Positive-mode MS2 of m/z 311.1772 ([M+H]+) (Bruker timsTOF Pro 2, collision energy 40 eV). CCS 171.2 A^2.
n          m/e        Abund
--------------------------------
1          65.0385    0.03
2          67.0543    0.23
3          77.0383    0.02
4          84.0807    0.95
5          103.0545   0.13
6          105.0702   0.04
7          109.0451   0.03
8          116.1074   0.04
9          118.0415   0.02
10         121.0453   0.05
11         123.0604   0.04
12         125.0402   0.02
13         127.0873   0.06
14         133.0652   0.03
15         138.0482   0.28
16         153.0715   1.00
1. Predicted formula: C16H23FN2O3
2. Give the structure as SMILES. COc1cc(C(C)NC(=O)NCC2(OC)CCC2)ccc1F
